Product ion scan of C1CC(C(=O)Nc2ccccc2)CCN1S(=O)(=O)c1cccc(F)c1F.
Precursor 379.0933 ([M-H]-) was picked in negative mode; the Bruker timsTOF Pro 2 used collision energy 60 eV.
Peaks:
77.9654 100 NO2S-
92.0508 18 C6H6N-
93.0151 16 C6H2F-
108.0255 8
113.0211 71 C6H3F2-
128.0318 49
171.9873 25 C6H3FNO2S-
191.9937 46 C6H4F2NO2S-
Ion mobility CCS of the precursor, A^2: 194.4
